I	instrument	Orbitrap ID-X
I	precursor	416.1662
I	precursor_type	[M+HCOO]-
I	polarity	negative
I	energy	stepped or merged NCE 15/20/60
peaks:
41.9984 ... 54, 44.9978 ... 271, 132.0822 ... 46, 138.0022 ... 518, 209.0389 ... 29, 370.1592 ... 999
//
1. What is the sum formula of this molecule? C20H25N3O2S
2. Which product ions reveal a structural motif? 41.9984 = cyanate
3. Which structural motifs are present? amide; urea; benzene ring; pyrrolidine; thiophene
4. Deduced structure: CCNC(=O)c1cc(NC(=O)N2CCCC2c2cccc(C)c2)c(C)s1
